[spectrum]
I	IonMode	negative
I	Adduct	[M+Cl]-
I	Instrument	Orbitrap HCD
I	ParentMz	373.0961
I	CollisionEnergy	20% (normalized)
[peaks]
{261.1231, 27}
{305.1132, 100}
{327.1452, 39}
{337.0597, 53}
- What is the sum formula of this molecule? C19H18N2O4
- Structure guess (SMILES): Cc1cc(NC(=O)c2ccc3c(c2)OCO3)ccc1N1CCCC1=O
